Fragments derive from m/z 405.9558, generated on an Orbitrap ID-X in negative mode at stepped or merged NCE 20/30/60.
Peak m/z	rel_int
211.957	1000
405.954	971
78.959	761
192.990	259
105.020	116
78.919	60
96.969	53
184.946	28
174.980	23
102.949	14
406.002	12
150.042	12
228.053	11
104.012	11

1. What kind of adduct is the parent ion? [M-H]-
2. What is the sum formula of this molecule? C10H11BrN5O6P
3. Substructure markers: 96.969 = dihydrogen phosphate; 78.959 = metaphosphate; 78.919 = bromide
4. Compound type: Purine nucleotides / Cyclic purine nucleotides
5. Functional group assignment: alcohol; phosphate; imidazole; pyrimidine; aryl bromide
6. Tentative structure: Nc1ncnc2c1nc(Br)n2C1OC2COP(=O)(O)OC2C1O
7. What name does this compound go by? 8-Br-cAMP
